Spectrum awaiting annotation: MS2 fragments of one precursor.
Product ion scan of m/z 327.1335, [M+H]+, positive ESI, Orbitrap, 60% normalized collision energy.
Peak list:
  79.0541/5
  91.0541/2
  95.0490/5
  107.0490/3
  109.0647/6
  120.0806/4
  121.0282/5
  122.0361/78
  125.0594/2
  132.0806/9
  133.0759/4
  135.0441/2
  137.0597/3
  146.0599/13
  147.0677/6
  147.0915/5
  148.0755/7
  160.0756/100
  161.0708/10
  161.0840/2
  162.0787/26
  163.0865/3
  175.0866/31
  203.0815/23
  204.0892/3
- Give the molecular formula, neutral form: C18H18N2O4
- Inferred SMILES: COc1ccccc1OCC(=O)Nc1ccc2c(c1)CC(=O)N2C
